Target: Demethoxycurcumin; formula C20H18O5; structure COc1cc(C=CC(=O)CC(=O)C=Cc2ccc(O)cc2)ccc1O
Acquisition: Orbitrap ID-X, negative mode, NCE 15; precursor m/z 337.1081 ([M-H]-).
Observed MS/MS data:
119.0498;66.2
143.0498;15.3
149.0604;21.5
173.0602;26.2
187.0394;38.0
217.0498;100.0
337.1068;43.4
